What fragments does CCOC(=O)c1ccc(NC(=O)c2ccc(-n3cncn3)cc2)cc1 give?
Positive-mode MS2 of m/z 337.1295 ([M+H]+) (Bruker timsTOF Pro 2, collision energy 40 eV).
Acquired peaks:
MZ 172.0513 | intensity 100 | label C9H6N3O+;
MZ 145.0403 | intensity 12;
MZ 121.0287 | intensity 10 | label C7H5O2+;
MZ 291.0873 | intensity 9 | label C16H11N4O2+;
MZ 309.0987 | intensity 5 | label C16H13N4O3+;
MZ 118.0290 | intensity 4 | label C7H4NO+;
MZ 145.0634 | intensity 4;
MZ 146.0707 | intensity 2 | label C8H8N3+
Ion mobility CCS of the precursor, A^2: 199.8
